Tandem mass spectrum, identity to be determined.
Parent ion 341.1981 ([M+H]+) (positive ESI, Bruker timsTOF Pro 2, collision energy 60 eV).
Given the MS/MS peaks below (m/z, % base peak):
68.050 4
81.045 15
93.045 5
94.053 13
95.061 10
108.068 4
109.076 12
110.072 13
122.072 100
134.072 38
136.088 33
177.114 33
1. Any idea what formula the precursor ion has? C19H25N4O2+
2. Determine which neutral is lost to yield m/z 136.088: C12H15NO2
3. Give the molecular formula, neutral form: C19H24N4O2
4. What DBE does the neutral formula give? 10
5. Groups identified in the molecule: amide; aniline nitrogen; benzene ring; piperazine; pyrimidine
6. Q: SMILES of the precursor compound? C1CN(C(=O)COc2cc(C)cc(C)c2)CCN1c1ccnc(C)n1
